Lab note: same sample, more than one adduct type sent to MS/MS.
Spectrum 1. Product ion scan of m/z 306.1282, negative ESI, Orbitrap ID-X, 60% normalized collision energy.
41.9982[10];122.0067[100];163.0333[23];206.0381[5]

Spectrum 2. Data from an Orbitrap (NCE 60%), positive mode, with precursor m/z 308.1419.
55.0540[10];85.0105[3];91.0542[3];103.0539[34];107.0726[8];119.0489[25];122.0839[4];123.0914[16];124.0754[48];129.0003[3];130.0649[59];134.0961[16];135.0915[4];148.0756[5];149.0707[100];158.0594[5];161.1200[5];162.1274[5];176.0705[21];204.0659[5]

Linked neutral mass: 307.1355 from 306.1282 as [M-H]-, 307.1346 from 308.1419 as [M+H]+
Molecular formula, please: C15H21N3O2S
Key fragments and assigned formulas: from the [M+H]+ precursor, 176.0705 C10H10NO2+, 149.0707 C8H9N2O+, 124.0754 C7H10NO+, 123.0914 C7H11N2+, 55.0540 C4H7+
SMILES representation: Cc1nc(-c2c[nH]c(C(=O)NC(C)(C)C(C)(C)O)c2)cs1
